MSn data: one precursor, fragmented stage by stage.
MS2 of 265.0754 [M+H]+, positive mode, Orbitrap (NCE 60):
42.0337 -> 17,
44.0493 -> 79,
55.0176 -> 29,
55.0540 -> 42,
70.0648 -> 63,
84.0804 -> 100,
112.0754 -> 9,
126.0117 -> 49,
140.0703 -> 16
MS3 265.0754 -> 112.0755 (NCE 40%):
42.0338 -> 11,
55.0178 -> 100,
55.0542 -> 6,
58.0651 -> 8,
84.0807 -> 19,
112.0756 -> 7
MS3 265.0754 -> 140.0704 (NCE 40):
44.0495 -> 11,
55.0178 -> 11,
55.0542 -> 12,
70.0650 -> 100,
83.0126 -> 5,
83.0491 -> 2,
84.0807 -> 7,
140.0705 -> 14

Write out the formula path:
C11H13N4O2S+ -(C5H3N3OS)-> C6H10NO+
1. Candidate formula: C11H12N4O2S
2. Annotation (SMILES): CN1CCCC(c2nc(-c3ccsn3)no2)C1=O
